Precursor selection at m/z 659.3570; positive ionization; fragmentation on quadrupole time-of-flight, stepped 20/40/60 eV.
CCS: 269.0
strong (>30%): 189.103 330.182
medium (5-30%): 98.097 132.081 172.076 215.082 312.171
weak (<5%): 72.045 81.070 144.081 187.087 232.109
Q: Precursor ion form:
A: [2M+H]+
Q: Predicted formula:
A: C18H23N3O3
Q: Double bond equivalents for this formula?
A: 9
Q: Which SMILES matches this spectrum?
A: Cc1ccc(-c2cc(CNC(=O)NC3CCC(O)CC3)on2)cc1
Q: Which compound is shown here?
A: 1-(4-hydroxycyclohexyl)-3-{[3-(4-methylphenyl)-1,2-oxazol-5-yl]methyl}urea
